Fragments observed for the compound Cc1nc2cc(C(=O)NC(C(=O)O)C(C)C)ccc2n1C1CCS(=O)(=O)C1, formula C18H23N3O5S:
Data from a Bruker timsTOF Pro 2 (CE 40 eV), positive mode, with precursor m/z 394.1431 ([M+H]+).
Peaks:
mz,intensity
159.0560,58
176.0827,10
230.1295,100
232.1451,48
256.1452,17
258.1609,10
276.1347,75
277.0645,27
302.1510,34
348.1382,78
350.1535,11
394.1438,97
Collision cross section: 204.8
